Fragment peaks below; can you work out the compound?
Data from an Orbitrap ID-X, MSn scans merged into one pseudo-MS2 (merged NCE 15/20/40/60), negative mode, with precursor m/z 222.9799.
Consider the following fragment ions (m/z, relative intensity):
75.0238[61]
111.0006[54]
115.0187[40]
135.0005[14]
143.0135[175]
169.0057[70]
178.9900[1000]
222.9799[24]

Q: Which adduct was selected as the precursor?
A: [M-H]-
Q: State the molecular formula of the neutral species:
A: C10H5ClO4
Q: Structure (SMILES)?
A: O=C(O)c1cc(=O)c2ccc(Cl)cc2o1
Q: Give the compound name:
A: 7-chloro-4-oxo-4H-chromene-2-carboxylic acid
